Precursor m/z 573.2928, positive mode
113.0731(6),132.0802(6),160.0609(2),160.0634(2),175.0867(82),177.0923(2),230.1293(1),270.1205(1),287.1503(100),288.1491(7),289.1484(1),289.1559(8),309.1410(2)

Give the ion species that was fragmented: [2M+H]+. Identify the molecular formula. C15H18N4O2. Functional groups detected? lactam; aniline nitrogen; benzene ring. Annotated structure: CC(C)c1noc(CNc2cccc3c2CCNC3=O)n1. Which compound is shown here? 5-({[3-(propan-2-yl)-1,2,4-oxadiazol-5-yl]methyl}amino)-1,2,3,4-tetrahydroisoquinolin-1-one. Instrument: Bruker timsTOF Pro 2. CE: 40 eV. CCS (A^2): 223.2.
